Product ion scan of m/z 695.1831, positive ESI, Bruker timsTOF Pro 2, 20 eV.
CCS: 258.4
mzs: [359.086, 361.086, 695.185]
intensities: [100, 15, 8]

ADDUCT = [2M+Na]+
FORMULA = C16H20N2O2S2
